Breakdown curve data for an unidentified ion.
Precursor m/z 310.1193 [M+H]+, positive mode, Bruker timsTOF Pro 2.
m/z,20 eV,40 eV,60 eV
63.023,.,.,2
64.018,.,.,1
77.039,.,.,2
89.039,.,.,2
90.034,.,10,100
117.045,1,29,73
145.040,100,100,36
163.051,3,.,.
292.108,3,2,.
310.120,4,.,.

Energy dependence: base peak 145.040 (C8H5N2O+) at low CE -> 90.034 (C6H4N+) at high CE.
Dominant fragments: 145.040 C8H5N2O+, 117.045 C7H5N2+, 90.034 C6H4N+. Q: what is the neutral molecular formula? C17H15N3O3. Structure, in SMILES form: O=C(O)CCc1ccc(NC(=O)c2cccc3cn[nH]c23)cc1.
